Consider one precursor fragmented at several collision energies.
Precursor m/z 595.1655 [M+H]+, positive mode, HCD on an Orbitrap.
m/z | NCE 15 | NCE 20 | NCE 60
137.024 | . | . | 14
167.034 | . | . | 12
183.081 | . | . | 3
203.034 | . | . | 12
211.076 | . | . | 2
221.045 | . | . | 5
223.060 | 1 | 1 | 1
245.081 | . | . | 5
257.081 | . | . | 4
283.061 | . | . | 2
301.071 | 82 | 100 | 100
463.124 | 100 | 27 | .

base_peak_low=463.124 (C22H23O11+); base_peak_high=301.071 (C16H13O6+)
fragments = 463.124 C22H23O11+; 301.071 C16H13O6+; 203.034 C11H7O4+; 167.034 C8H7O4+; 137.024 C7H5O3+
formula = C27H30O15
np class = Shikimates and Phenylpropanoids; Coumarins
smiles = COc1cc(OC2OC(COC3OCC(O)(CO)C3O)C(O)C(O)C2O)c2c(-c3ccc(O)c(O)c3)cc(=O)oc2c1
